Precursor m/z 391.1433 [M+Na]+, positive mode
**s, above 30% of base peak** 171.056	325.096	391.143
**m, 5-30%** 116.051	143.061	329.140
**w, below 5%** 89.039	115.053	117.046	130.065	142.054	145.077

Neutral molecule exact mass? 368.1536. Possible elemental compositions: C21H21FN2O3 (+1.2 ppm), C10H23F3N4O7 (+6.0 ppm), C19H29O3PS (-9.3 ppm); 85 CHNOPSFCl formulas within 10 ppm. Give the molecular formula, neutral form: C21H21FN2O3. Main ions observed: 325.096 C16H15FN2NaO3+. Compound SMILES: C(C(=O)N1CCc2cc(F)ccc2C1C)N1C(=O)C2C3C=CC(C3)C2C1=O. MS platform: Bruker timsTOF Pro 2. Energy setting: 20/40/60 eV combined. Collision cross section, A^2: 192.9.
